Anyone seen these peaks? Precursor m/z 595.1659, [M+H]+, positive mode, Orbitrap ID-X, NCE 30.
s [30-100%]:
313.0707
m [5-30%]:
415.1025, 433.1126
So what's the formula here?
C27H30O15
How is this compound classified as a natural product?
Shikimates and Phenylpropanoids; Flavonoids
Top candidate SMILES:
O=c1cc(-c2ccc(O)cc2)oc2c(C3OC(CO)C(O)C(O)C3OC3OC(CO)C(O)C(O)C3O)c(O)cc(O)c12
Organisms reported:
Cannabis sativa, Trollius ledebouri, Adonis aleppica
